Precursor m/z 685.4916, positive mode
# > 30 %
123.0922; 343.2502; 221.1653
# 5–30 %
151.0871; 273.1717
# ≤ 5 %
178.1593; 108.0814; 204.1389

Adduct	[2M+H]+
Formula	C20H30N4O
Smiles	Cc1c(NC(C)C(C)C)cccc1C(=O)NC(C)(C)c1cnn(C)c1
Instrument	Bruker timsTOF Pro 2
Collision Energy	20/40/60 eV combined
Ccs	273.2
